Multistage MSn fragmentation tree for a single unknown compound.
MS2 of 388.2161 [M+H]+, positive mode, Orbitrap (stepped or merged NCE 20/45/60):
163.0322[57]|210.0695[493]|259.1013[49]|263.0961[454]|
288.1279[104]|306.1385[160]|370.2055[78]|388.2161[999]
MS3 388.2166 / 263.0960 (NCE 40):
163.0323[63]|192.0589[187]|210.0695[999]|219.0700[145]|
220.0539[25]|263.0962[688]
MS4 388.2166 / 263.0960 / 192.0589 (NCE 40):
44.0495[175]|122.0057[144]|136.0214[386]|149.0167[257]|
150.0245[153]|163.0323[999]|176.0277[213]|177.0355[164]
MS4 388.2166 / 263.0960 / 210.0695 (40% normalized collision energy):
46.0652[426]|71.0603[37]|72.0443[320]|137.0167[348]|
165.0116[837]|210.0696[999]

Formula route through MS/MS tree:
C20H30N5OS+, minus C8H15N gives C12H15N4OS+, minus C3H5NO gives C9H10N3S+
C20H30N5OS+, minus C8H15N gives C12H15N4OS+, minus C3H3N gives C9H12N3OS+
Which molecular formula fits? C20H29N5OS. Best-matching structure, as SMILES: Cc1scc2nc(C(=O)N3CCN(C4CCCCC4)CC3)nc(N(C)C)c12. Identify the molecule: 2-(4-CYCLOHEXYLPIPERAZINE-1-CARBONYL)-N,N,5-TRIMETHYLTHIENO[3,4-D]PYRIMIDIN-4-AMINE.
